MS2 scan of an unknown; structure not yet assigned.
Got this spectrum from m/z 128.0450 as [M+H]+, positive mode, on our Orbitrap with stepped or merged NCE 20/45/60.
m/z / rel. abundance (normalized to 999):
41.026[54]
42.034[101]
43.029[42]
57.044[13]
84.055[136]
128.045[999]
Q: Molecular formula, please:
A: C4H5N3O2
Q: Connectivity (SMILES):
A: Cn1nncc1C(=O)O
